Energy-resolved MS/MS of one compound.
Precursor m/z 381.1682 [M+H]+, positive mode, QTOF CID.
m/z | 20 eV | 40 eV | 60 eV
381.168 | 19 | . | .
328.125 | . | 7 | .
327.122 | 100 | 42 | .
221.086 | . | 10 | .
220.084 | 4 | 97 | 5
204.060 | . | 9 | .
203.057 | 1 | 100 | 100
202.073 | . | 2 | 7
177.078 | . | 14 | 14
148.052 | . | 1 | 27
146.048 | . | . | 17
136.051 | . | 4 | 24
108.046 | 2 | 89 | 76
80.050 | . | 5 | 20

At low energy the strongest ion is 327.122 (C15H15N6O3+), but at high energy 203.057 (C9H7N4O2+) outgrows it.
fragments: 327.122 C15H15N6O3+, 220.084 C9H10N5O2+, 203.057 C9H7N4O2+, 177.078 C8H9N4O+, 136.051 C6H6N3O+, 108.046 C6H6NO+, 80.050 C5H6N+
formula: C19H20N6O3
smiles: Cc1c(C(=O)NCc2ccc(OCC3CC3)nc2)cnn1-c1ccc(=O)[nH]n1
